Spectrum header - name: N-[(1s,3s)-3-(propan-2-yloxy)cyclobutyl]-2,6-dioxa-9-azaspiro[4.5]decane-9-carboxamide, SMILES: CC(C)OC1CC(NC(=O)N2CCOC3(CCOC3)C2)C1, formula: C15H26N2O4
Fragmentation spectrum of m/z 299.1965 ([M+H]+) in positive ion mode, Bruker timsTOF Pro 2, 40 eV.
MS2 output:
70.030:257[C3H4NO+] 74.061:368[C3H8NO+] 83.050:999[C5H7O+] 88.040:190[C3H6NO2+] 98.061:277[C5H8NO+] 101.060:295[C5H9O2+] 114.056:141[C5H8NO2+] 114.092:221[C6H12NO+] 140.072:148[C7H10NO2+] 142.087:164[C7H12NO2+] 144.103:769[C7H14NO2+] 170.082:298[C8H12NO3+]
CCS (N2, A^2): 171.4
